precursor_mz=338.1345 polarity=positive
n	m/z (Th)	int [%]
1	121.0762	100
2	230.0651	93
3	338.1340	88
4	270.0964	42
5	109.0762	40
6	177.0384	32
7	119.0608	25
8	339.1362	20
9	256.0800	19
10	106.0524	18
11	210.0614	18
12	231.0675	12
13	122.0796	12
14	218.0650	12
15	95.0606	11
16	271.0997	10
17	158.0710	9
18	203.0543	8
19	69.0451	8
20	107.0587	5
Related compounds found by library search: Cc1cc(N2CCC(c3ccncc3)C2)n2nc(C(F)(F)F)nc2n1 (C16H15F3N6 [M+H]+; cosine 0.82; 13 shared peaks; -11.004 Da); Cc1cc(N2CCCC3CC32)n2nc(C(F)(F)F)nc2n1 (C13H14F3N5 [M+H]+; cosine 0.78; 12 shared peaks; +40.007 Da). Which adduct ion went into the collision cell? [M+H]+. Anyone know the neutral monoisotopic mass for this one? 337.1263. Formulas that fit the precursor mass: C13H19ClF3N5 (-2.6 ppm), C14H14F3N7 (+2.8 ppm), C8H16F5N7O2 (-4.0 ppm), C11H18F3N7S (-7.2 ppm), C15H20ClN5O2 (-9.9 ppm); 58 CHNOPSFCl formulas within 10 ppm. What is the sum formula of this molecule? C14H14F3N7. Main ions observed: 270.0964 C11H11F3N5+; 230.0651 C8H7F3N5+; 121.0762 C7H9N2+; 119.0608 C7H7N2+; 109.0762 C6H9N2+. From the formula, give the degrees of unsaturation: 10. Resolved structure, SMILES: Cc1cc(N2CCC(c3ncc[nH]3)C2)n2nc(C(F)(F)F)nc2n1. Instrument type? Bruker timsTOF Pro 2. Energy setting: 40 eV. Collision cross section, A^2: 173.0.
